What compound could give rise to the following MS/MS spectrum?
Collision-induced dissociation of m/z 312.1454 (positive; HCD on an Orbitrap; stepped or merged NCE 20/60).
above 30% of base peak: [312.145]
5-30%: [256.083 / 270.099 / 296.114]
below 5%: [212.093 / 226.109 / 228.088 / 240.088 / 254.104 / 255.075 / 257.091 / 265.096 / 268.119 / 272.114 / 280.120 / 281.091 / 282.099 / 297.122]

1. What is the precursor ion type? [M+H]+
2. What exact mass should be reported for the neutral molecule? 311.1382
3. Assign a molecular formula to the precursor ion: C16H18N5O2+
4. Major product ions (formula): 296.114 C15H14N5O2+; 270.099 C13H12N5O2+; 256.083 C12H10N5O2+; 255.075 C12H9N5O2+; 254.104 C13H12N5O+
5. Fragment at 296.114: C15H14N5O2+
6. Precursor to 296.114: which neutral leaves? CH4
7. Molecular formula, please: C16H17N5O2
8. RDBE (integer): 11
9. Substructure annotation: methoxy, aniline nitrogen, benzene ring, imidazole, pyrimidine
10. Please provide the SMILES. COc1cc(Nc2ncnc3c2ncn3C2CC2)cc(OC)c1
